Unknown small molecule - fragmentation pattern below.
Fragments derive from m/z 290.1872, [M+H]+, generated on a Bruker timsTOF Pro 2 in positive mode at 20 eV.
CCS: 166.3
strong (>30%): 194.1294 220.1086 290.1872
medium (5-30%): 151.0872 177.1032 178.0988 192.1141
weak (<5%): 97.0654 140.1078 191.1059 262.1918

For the [M+H]+ case the neutral comes to 290.1872 - 1.0073 = 289.1799 Da.
formula_candidates=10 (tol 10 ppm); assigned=C16H23N3O2; error=+3.1 ppm; rdbe=7
Candidate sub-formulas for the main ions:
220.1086 C11H14N3O2+, loss of C5H10
194.1294 C10H16N3O+, loss of C6H8O
192.1141 C10H14N3O+, loss of C6H10O
178.0988 C9H12N3O+, loss of C7H12O
177.1032 C10H13N2O+, loss of C6H11NO
151.0872 C8H11N2O+, loss of C8H13NO
Fragment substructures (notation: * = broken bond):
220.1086 *C(=O)N1CCN(c2ccc(OC)cn2)CC1
194.1294 *N1CCN(c2ccc(OC)cn2)CC1
192.1141 *N1CCN(c2ccc(OC)cn2)CC1
178.0988 *Oc1ccc(N2CCN(*)CC2)nc1
Solution: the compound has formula C16H23N3O2 and SMILES COc1ccc(N2CCN(C(=O)C(C)C3CC3)CC2)nc1.
